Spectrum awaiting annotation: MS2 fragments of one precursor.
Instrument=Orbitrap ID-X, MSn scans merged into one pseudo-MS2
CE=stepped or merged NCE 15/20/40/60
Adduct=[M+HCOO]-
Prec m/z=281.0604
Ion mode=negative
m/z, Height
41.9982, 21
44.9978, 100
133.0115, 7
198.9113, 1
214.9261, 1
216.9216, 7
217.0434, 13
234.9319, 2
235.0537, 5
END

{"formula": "C11H12N2O2S", "groups": "urea; benzene ring; thiophene", "name": "Zileuton", "smiles": "CC(c1cc2ccccc2s1)N(O)C(N)=O"}
